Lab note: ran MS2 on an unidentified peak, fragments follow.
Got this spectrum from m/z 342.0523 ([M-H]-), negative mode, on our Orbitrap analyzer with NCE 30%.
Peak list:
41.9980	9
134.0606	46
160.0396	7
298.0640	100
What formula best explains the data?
C18H14ClNO4
Identify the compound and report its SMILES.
CC(=O)c1ccc(NC(=O)C2Cc3ccc(Cl)cc3C(=O)O2)cc1
